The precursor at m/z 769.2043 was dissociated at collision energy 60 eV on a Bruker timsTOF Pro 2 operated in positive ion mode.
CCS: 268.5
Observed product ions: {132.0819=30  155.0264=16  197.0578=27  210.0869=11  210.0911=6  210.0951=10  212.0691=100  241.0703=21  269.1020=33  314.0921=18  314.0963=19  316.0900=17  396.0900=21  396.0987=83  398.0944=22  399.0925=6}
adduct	[2M+Na]+
formula	C20H20ClNO4
smiles	COC(=O)C1c2ccccc2CCN1C(=O)C(C)Oc1ccccc1Cl
